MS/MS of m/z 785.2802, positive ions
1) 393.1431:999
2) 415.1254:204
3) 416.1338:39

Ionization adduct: [2M+H]+
Write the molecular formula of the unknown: C20H19F3N2O3
Formula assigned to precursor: C40H39F6N4O6+
Equivalents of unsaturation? 11
Which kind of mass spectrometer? Bruker timsTOF Pro 2
Energy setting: 20 eV
Collision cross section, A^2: 269.1
